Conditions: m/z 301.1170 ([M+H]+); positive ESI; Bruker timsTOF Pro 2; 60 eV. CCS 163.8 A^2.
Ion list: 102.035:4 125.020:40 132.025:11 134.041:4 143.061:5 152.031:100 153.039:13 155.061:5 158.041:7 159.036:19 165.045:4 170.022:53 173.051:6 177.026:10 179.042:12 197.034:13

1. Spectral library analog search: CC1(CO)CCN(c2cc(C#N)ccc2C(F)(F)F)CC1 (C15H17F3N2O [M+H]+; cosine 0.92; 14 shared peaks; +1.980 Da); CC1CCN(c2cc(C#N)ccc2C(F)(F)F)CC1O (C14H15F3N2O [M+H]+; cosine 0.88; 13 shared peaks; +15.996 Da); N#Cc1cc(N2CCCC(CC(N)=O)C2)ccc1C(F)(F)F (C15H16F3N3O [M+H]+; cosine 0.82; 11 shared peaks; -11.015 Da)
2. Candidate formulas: C11H17ClN6O2 (-1.4 ppm), C14H15F3N2O2 (+3.9 ppm), C13H26Cl2OS (+5.3 ppm), C16H22ClFS (-5.8 ppm); 45 CHNOPSFCl formulas within 10 ppm
3. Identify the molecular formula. C14H15F3N2O2
4. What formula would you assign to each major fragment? 179.042 C9H5F2N2+; 177.026 C9H3F2N2+; 173.051 C10H6FN2+; 170.022 C8H3F3N+; 153.039 C8H5F2N+; 152.031 C8H4F2N+; 132.025 C8H3FN+; 125.020 C7H3F2+
5. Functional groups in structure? methoxy; aniline nitrogen; nitrile; benzene ring; morpholine; trifluoromethyl
6. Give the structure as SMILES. COCC1CN(c2cc(C#N)ccc2C(F)(F)F)CCO1
7. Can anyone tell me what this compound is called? 3-[2-(methoxymethyl)morpholin-4-yl]-4-(trifluoromethyl)benzonitrile
